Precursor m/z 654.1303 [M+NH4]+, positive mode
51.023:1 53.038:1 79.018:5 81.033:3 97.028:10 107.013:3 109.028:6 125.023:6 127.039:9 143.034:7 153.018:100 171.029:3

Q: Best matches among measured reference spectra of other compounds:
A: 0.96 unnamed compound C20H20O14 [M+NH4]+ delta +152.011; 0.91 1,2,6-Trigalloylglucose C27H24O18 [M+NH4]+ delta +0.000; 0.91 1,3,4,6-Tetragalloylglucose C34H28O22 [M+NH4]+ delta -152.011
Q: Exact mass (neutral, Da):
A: 636.0963
Q: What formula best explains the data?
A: C27H24O18
Q: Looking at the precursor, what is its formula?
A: C27H28NO18+
Q: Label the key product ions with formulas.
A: 153.018 C7H5O4+, 143.034 C6H7O4+, 127.039 C6H7O3+, 109.028 C6H5O2+, 97.028 C5H5O2+
Q: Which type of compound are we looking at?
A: Phenylpropanoids and polyketides / Tannins
Q: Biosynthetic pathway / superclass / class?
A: Shikimates and Phenylpropanoids; Phenolic acids (C6-C1); Gallotannins
Q: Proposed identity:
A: 1,3,6-Tris-o-(3,4,5-trihydroxybenzoyl)hexopyranose
Q: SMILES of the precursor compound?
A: O=C(OCC1OC(OC(=O)c2cc(O)c(O)c(O)c2)C(O)C(OC(=O)c2cc(O)c(O)c(O)c2)C1O)c1cc(O)c(O)c(O)c1
Q: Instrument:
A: Orbitrap ID-X
Q: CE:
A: NCE 60%
